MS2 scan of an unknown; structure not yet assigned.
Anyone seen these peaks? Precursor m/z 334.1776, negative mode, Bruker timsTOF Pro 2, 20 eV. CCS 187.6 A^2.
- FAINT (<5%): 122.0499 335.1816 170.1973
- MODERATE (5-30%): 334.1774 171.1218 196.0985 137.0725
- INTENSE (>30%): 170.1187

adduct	[M-H]-
formula	C17H25N3O4
smiles	COc1ncc(C)cc1NC(=O)NC(C)C1CC(C(=O)O)C1(C)C
